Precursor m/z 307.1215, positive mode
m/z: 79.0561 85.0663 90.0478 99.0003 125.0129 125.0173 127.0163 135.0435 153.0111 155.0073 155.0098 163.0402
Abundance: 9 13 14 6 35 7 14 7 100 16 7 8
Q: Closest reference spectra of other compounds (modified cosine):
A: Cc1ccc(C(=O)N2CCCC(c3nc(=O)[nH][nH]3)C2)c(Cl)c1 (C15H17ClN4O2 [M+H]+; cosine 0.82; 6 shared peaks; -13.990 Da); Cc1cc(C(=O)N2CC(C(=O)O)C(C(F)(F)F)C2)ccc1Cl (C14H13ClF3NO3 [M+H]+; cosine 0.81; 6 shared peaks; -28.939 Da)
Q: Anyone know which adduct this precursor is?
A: [M+H]+
Q: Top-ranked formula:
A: C16H19ClN2O2
Q: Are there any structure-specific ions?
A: 125.0173 = chlorobenzyl
Q: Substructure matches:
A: amide; nitrile; benzene ring; aryl chloride
Q: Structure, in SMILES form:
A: Cc1ccc(C(=O)N(CCC#N)C2CCOCC2)cc1Cl
Q: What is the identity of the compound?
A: 3-chloro-N-(2-cyanoethyl)-4-methyl-N-(oxan-4-yl)benzamide
Q: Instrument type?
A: Bruker timsTOF Pro 2
Q: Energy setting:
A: 20/40/60 eV combined
Q: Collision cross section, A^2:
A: 171.1
